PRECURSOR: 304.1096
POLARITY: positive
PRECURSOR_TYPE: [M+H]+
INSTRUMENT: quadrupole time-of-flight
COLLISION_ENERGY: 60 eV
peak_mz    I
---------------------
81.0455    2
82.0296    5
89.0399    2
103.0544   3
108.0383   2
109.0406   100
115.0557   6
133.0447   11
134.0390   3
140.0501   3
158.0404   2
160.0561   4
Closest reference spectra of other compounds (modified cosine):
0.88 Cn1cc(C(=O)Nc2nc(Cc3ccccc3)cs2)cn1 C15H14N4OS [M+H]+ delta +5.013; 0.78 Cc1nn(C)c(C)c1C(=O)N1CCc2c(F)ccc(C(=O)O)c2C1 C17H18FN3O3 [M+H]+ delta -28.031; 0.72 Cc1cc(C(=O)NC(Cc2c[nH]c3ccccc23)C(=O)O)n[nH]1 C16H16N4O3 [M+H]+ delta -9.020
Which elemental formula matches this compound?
C15H14FN3O3
Predicted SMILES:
Cn1cc(C(=O)N2CCc3cc(F)c(C(=O)O)cc3C2)cn1
So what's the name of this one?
6-fluoro-2-(1-methyl-1H-pyrazole-4-carbonyl)-1,2,3,4-tetrahydroisoquinoline-7-carboxylic acid
